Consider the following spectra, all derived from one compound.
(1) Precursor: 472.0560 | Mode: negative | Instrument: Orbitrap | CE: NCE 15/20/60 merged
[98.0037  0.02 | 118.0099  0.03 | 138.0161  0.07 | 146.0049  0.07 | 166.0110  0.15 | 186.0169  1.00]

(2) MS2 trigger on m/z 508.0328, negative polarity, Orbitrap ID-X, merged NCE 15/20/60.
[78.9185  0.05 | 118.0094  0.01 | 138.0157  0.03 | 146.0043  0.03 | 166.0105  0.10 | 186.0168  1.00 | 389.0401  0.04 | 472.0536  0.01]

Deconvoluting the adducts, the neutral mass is 473.0633 from 472.0560 as [M-H]-; 473.0634 from 508.0328 as [M+Cl]-.
Best-fit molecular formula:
C20H13F6N3O2S
Q: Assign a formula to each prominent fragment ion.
from the [M-H]- precursor, 186.0169 C8H3F3NO-; 166.0110 C8H2F2NO-; 146.0049 C8HFNO-; 138.0161 C7H2F2N-
Q: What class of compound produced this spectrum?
Benzenoids > Benzene and substituted derivatives > Benzoic acids and derivatives
Connectivity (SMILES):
CC(C#N)(COc1cc(C#N)ccc1C(F)(F)F)NC(=O)c1ccc(SC(F)(F)F)cc1
Q: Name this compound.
Monepantel
